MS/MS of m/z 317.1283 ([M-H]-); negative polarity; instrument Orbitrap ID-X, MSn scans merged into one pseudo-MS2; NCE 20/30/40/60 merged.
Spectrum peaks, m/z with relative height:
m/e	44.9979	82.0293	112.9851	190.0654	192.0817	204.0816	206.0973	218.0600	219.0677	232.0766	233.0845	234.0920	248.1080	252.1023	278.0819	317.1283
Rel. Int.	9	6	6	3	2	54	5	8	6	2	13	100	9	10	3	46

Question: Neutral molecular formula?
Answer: C20H18N2O2
Question: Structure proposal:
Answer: COc1cccc(-c2cc(C(=O)NC3CC3)c3ccccc3n2)c1
